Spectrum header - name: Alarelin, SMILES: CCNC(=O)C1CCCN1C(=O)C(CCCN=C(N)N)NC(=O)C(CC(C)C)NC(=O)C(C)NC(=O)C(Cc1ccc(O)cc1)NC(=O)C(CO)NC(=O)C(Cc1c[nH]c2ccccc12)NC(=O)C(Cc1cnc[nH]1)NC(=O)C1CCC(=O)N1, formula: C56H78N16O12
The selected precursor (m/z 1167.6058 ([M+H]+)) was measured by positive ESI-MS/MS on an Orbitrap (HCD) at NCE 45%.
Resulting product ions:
big peaks (above 30% of base peak): 70.065 [C4H8N+]	159.091 [C10H11N2+]	221.103 [C10H13N4O2+]	249.098 [C11H13N4O3+]
